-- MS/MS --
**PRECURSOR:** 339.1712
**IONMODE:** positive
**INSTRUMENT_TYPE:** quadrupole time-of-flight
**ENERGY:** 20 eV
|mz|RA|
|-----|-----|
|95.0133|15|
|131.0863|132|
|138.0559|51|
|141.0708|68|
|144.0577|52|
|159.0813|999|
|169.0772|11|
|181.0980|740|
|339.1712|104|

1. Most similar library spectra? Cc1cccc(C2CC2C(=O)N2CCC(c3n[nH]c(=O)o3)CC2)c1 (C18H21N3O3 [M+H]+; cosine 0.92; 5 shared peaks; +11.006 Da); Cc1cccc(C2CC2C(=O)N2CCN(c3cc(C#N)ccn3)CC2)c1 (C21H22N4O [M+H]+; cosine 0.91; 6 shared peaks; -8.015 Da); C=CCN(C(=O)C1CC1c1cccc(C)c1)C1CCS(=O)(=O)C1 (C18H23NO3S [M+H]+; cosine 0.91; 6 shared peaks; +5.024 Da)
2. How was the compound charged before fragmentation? [M+H]+
3. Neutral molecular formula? C20H22N2O3
4. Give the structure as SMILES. Cc1ccccc1C1CC1C(=O)N1CCN(C(=O)c2ccco2)CC1
